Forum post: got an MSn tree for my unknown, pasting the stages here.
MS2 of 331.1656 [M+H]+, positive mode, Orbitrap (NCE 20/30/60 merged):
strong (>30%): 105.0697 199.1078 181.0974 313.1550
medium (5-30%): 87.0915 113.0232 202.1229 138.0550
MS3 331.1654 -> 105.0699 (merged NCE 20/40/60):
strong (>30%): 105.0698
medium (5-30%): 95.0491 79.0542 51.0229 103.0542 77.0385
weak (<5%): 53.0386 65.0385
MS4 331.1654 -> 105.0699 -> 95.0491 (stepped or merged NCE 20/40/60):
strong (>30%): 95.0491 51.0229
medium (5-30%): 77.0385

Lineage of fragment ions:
C18H23N2O4+ -(C10H14N2O4)-> C8H9+
Question: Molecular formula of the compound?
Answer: C18H22N2O4
Question: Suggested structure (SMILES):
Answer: O=C(C1CC1C(=O)O)N1CCN(C(=O)Cc2ccc(C)cc2)CC1
